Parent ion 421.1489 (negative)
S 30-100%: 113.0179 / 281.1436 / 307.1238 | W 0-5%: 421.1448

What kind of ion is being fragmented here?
[M-H]-
Provide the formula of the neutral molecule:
C18H26N6O2S2
Annotated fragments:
307.1238 C14H19N4O2S-, 281.1436 C13H21N4OS-, 113.0179 C4H5N2S-
Elucidated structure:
Cc1csc(NC(=O)NCC2CCCC(CNC(=O)Nc3nc(C)cs3)C2)n1
MS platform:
Bruker timsTOF Pro 2
Collision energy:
20 eV
CCS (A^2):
202.0
